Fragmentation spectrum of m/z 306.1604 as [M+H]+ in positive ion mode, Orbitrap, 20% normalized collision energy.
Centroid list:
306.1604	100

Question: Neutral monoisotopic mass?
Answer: 305.1528
Question: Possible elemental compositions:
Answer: C19H19N3O (+1.0 ppm), C16H20FN3O2 (-2.7 ppm), C9H20FN9S (-5.0 ppm); 12 CHNOPSFCl formulas within 5 ppm
Question: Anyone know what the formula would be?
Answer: C19H19N3O
Question: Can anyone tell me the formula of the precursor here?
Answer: C19H20N3O+
